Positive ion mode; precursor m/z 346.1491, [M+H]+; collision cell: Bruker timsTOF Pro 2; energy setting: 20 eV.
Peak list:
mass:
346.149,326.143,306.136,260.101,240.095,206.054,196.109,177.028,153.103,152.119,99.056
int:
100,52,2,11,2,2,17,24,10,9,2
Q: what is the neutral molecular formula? C14H18F3N5O2. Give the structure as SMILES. Cn1cc(C(=O)N2CCCC(N3CCNC3=O)C2)c(C(F)(F)F)n1. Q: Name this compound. 1-{1-[1-methyl-3-(trifluoromethyl)-1H-pyrazole-4-carbonyl]piperidin-3-yl}imidazolidin-2-one.
